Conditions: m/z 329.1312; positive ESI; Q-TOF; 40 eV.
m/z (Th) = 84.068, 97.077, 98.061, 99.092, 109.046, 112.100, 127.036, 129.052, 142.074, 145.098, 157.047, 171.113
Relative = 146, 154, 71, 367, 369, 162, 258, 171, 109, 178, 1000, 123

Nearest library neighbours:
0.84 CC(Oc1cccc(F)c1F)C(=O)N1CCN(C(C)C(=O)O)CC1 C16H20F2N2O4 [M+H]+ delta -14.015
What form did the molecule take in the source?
[M+H]+
Identify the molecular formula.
C15H18F2N2O4
Which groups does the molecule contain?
carboxylic acid, amide, tertiary amine, benzene ring, piperazine, aryl fluoride
Canonical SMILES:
CC(Oc1cccc(F)c1F)C(=O)N1CCN(CC(=O)O)CC1
